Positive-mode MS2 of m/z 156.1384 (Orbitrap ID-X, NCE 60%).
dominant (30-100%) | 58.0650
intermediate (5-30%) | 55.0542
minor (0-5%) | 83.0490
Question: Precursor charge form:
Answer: [M+H]+
Question: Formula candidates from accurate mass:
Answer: C9H17NO (+0.7 ppm)
Question: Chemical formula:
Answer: C9H17NO
Question: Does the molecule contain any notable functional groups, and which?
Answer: ketone; secondary amine
Question: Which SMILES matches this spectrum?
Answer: CC1(C)CC(=O)CC(C)(C)N1
Question: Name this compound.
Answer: Triacetonamine
